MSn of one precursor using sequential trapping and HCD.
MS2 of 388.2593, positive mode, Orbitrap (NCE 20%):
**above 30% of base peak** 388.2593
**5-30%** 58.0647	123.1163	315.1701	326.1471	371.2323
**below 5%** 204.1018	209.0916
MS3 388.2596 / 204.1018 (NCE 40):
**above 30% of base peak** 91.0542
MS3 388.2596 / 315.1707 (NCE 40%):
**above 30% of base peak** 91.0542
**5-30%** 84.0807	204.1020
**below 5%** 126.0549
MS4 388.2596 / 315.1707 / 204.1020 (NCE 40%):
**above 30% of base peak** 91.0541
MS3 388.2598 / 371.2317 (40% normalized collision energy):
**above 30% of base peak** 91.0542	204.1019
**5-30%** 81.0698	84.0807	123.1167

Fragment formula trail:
C22H34N3O3+, minus C10H20N2O gives C12H14NO2+
C22H34N3O3+, minus C4H11N gives C18H23N2O3+, minus C6H9NO gives C12H14NO2+
C22H34N3O3+, minus H3N gives C22H31N2O3+
{"adduct": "[M+H]+", "formula": "C22H33N3O3", "smiles": "CC1OCC(=O)N(Cc2ccccc2)C1C(=O)NC1CC(C)(C)NC(C)(C)C1"}
